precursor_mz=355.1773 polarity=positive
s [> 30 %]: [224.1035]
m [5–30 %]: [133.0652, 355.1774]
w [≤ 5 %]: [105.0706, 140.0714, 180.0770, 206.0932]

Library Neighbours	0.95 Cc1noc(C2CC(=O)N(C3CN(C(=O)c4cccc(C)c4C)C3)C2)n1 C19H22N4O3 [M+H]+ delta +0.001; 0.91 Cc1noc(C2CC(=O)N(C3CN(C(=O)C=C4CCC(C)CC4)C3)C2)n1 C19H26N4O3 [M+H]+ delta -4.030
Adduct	[M+H]+
Formula	C19H22N4O3
Precursor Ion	C19H23N4O3+
Fragments	206.0932 C10H12N3O2+; 180.0770 C8H10N3O2+; 133.0652 C9H9O+
Smiles	Cc1ccc(C)c(C(=O)N2CC(N3CC(c4nc(C)no4)CC3=O)C2)c1
Name	1-[1-(2,5-dimethylbenzoyl)azetidin-3-yl]-4-(3-methyl-1,2,4-oxadiazol-5-yl)pyrrolidin-2-one
Instrument	Bruker timsTOF Pro 2
Collision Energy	20 eV
Ccs	188.9
